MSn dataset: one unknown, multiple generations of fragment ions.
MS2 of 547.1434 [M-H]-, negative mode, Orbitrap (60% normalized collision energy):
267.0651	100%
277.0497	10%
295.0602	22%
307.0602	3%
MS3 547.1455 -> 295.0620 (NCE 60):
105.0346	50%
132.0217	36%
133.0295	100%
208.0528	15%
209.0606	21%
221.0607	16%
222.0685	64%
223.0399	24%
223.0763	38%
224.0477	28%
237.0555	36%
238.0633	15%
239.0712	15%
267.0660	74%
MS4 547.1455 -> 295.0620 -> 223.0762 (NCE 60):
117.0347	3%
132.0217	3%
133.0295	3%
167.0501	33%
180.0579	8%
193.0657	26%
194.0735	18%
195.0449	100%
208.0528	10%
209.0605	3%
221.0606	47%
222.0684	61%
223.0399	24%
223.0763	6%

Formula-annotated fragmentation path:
C26H27O13- -(C9H16O8)-> C17H11O5- -(C2O3)-> C15H11O2-
Give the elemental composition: C26H28O13
Q: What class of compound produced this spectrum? Phenylpropanoids and polyketides > Isoflavonoids
Compound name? Puerarin 6''-O-xyloside
Enter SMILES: C1(c2c(O)ccc3c(=O)c(-c4ccc(O)cc4)coc23)OC(COC2OCC(O)C(O)C2O)C(O)C(O)C1O
